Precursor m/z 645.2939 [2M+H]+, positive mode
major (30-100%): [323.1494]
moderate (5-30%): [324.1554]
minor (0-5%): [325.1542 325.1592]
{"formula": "C18H18N4O2", "fragments": "323.1494 C18H19N4O2+", "rdbe": "12", "instrument": "Bruker timsTOF Pro 2", "collision_energy": "20 eV", "ccs": "241.9"}
